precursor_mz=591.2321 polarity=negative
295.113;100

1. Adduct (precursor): [2M-H]-
2. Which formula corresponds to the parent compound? C14H20N2O3S
3. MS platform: Bruker timsTOF Pro 2
4. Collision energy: 20 eV
5. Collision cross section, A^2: 244.9
